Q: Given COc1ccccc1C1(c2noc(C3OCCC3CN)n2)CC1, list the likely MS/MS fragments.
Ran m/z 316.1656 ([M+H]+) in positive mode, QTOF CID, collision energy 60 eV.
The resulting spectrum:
strong (>30%): 115.055 91.055
medium (5-30%): 185.071 174.079 173.073 159.056 157.077 146.061 145.075 130.066 107.050 104.062 103.055 77.039
Collision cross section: 171.7
